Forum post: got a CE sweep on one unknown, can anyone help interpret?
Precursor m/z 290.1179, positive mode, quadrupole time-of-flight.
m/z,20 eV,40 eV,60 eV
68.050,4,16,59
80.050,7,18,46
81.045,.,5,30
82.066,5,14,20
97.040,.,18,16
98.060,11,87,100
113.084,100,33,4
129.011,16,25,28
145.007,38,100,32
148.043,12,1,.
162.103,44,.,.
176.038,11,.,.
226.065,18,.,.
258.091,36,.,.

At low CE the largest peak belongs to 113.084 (C6H11NO+); by high CE, 98.060 (C5H8NO+) is largest.
ADDUCT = [M+H]+
FRAGMENTS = 258.091 C10H16N3O3S+, 226.065 C9H12N3O2S+, 176.038 C6H10NO3S+, 148.043 C5H10NO2S+, 145.007 C4H5N2O2S+, 129.011 C4H5N2OS+, 113.084 C6H11NO+, 98.060 C5H8NO+
FORMULA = C11H19N3O4S
SMILES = COCC1CC(OC)CN1S(=O)(=O)c1cnn(C)c1
